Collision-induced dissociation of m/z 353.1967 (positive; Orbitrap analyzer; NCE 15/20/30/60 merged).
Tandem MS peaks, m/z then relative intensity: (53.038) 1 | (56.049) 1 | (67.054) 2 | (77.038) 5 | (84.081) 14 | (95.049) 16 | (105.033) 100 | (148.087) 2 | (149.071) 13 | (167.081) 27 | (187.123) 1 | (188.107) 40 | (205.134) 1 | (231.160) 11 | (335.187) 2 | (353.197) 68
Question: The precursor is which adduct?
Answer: [M+H]+
Question: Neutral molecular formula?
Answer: C20H24N4O2
Question: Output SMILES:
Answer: O=C(NC1CCCN(C(=O)c2ccccc2)C1)c1n[nH]c2c1CCCC2
